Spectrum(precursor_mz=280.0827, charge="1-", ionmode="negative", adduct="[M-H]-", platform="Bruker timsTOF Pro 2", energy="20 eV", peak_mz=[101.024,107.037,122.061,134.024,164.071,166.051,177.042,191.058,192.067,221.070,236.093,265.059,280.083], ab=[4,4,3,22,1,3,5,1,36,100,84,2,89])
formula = C13H15NO6
groups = carboxylic acid, amide, methoxy, benzene ring
name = 2-(1,4-dioxane-2-amido)-5-methoxybenzoic acid
smiles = COc1ccc(NC(=O)C2COCCO2)c(C(=O)O)c1
